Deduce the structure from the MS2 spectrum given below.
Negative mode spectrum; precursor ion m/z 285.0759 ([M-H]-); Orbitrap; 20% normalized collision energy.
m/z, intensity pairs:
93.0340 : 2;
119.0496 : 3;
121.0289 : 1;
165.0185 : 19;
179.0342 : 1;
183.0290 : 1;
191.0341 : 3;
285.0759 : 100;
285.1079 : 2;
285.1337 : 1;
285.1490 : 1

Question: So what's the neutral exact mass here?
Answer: 286.0841
Question: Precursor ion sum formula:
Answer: C16H13O5-
Question: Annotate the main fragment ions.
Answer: 191.0341 C10H7O4-, 165.0185 C8H5O4-, 119.0496 C8H7O-
Question: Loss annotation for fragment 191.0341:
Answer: C6H6O
Question: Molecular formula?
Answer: C16H14O5
Question: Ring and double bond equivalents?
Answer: 10
Question: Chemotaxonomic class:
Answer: Phenylpropanoids and polyketides > Flavonoids
Question: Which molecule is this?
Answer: Poriol
Question: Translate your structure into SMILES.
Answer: Cc1c(O)cc2c(c1O)C(=O)CC(c1ccc(O)cc1)O2
